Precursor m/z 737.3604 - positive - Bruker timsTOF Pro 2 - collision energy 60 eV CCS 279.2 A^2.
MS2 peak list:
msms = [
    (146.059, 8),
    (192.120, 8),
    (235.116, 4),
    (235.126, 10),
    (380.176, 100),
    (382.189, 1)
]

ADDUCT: [2M+Na]+
NEUTRAL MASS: 357.1853
FORMULA: C20H24FN3O2
SMILES: Fc1ccc(N2CCCC(NC(=O)c3noc4c3CCCC4)C2)c(C)c1
